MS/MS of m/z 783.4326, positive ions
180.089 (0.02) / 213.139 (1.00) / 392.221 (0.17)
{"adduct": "[2M+H]+", "formula": "C21H25N7O", "fragments": "392.221 C21H26N7O+; 213.139 C14H17N2+", "groups": "amide, benzene ring, imidazole", "smiles": "CC1(C)CN(C(=O)c2nc3n(n2)CCCN3)C1c1nccn1Cc1ccccc1", "instrument": "Bruker timsTOF Pro 2", "collision_energy": "40 eV", "ccs": "274.9"}
